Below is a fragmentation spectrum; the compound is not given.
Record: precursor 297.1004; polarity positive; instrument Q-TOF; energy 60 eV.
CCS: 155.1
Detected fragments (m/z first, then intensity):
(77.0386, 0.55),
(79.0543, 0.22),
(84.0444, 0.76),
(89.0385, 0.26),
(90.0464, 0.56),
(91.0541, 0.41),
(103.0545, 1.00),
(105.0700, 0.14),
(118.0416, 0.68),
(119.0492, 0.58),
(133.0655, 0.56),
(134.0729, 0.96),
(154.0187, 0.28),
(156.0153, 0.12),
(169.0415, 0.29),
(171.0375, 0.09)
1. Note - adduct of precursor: [M+H]+
2. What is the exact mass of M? 296.0928
3. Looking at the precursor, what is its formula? C14H18ClN2O3+
4. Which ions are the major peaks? 119.0492 C8H7O+; 103.0545 C8H7+; 84.0444 C4H6NO+
5. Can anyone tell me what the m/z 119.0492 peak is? C8H7O+
6. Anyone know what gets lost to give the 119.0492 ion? C6H11ClN2O2
7. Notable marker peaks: 91.0541 = benzyl/tropylium, 77.0386 = phenyl
8. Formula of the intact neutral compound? C14H17ClN2O3
9. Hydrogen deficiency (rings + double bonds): 7
10. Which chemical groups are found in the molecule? amide; lactam; methoxy; benzene ring; aryl chloride
11. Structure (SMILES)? COc1ccc(CCNC(=O)C2CCC(=O)N2)c(Cl)c1
